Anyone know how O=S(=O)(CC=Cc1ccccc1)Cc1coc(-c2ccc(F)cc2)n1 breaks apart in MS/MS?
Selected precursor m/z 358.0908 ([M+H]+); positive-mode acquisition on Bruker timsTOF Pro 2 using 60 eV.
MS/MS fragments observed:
91.0543 / 49 C7H7+
115.0546 / 100 C9H7+
117.0702 / 77 C9H9+
121.0452 / 4
